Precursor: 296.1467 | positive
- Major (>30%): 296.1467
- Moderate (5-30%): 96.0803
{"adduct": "[M+H]+", "formula": "C19H21NS", "smiles": "N1(C)CCC(=C2c3ccccc3CCc3sccc32)CC1", "name": "Pizotifen", "instrument": "Orbitrap ID-X", "collision_energy": "NCE 20%"}
